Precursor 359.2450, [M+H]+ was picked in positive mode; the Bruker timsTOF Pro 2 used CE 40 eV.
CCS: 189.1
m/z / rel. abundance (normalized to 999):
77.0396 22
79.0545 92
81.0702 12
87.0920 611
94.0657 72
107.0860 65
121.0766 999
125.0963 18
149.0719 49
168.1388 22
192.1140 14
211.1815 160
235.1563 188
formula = C20H30N4O2
smiles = O=C(CCC1CCCC1)N1CCN(C(=O)C2CCc3[nH]ncc3C2)CC1
name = 3-cyclopentyl-1-[4-(4,5,6,7-tetrahydro-1H-indazole-5-carbonyl)piperazin-1-yl]propan-1-one
